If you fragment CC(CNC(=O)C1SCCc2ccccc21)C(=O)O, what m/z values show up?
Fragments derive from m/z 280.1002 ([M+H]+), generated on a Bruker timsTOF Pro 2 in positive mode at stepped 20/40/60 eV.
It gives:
strong (>30%)	115.055 [C9H7+],149.043 [C9H9S+]
medium (5-30%)	262.090 [C14H16NO2S+]
weak (<5%)	86.061 [C4H8NO+],104.072 [C4H10NO2+],134.019 [C8H6S+],178.070 [C10H12NS+],280.102 [C14H18NO3S+]
